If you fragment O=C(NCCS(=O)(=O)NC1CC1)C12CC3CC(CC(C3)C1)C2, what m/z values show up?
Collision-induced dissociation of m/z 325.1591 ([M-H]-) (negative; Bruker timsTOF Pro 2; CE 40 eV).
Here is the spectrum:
120.0126 100 C3H6NO2S-
178.1242 59 C11H16NO-
204.1395 48 C13H18NO-
64.9706 27 HO2S-
63.9624 27 O2S-
78.9855 24 CH3O2S-
134.0275 21 C4H8NO2S-
270.1170 20 C13H20NO3S-
CCS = 179.7
